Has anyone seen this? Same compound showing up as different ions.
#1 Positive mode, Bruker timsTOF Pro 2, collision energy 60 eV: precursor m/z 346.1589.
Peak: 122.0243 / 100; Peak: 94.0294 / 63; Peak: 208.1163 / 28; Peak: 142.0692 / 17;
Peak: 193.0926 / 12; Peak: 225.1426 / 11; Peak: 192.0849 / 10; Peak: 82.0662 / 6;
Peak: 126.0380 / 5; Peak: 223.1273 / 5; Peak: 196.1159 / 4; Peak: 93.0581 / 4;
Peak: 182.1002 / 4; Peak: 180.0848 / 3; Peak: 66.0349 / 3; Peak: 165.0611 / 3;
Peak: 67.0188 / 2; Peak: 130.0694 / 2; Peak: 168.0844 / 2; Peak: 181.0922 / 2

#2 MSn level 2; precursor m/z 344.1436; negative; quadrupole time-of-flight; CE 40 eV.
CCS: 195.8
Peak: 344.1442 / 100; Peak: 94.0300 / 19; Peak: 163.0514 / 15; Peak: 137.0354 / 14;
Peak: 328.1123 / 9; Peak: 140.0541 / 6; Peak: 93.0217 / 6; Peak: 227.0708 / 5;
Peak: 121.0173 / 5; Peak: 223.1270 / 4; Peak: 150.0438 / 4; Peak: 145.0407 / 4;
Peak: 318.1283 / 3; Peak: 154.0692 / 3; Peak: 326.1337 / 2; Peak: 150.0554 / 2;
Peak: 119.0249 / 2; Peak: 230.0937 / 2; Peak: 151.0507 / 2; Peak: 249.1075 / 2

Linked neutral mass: 345.1516 from 346.1589 as [M+H]+, 345.1509 from 344.1436 as [M-H]-
1. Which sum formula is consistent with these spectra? C18H23N3O2S
2. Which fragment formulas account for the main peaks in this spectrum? from the [M+H]+ precursor, 208.1163 C12H18NS+, 193.0926 C11H15NS+, 142.0692 C7H12NS+, 122.0243 C6H4NO2+, 94.0294 C5H4NO+
3. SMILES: CC(C)(C)c1csc(C2CCN(C(=O)c3cccnc3O)CC2)n1
4. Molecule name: 3-[4-(4-tert-butyl-1,3-thiazol-2-yl)piperidine-1-carbonyl]pyridin-2-ol
